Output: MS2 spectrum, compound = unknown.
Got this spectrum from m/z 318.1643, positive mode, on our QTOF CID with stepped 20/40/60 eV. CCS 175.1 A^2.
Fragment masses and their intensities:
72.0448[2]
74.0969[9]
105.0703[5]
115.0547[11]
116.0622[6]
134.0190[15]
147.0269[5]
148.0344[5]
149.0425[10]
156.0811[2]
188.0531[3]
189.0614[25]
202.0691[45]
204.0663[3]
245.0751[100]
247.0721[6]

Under [M+H]+, neutral M equals 318.1643 - 1.0073 = 317.1570 Da.
Taking C17H23N3OS from the 31 candidates at 10 ppm (+2.6 ppm error, RDBE 8).
Going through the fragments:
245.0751 C13H13N2OS+, loss of diethylamine (C4H11N)
202.0691 C12H12NS+, loss of C5H12N2O
189.0614 C11H11NS+, loss of C6H13N2O
188.0531 C11H10NS+, loss of C6H14N2O
74.0969 C4H12N+, loss of C13H12N2OS
Explained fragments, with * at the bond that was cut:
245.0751 *C(=O)NCCc1nc(-c2ccccc2)c(C)s1
202.0691 *CCc1nc(-c2ccccc2)c(C)s1
189.0614 *Cc1nc(-c2ccccc2)c(C)s1
188.0531 *Cc1nc(-c2ccccc2)c(C)s1
Best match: CCN(CC)C(=O)NCCc1nc(-c2ccccc2)c(C)s1 [C17H23N3OS]
